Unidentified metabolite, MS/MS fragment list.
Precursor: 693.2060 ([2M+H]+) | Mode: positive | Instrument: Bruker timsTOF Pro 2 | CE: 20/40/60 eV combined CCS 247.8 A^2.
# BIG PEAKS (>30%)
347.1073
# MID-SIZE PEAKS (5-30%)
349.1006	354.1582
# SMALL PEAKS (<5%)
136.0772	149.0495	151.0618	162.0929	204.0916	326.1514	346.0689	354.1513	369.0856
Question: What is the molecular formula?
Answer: C17H18N2O4S
Question: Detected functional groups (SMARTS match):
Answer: lactam, methoxy, sulfonamide, benzene ring
Question: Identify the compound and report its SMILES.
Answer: COc1ccccc1N1CCC(NS(=O)(=O)c2ccccc2)C1=O
Question: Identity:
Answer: N-[1-(2-methoxyphenyl)-2-oxopyrrolidin-3-yl]benzenesulfonamide
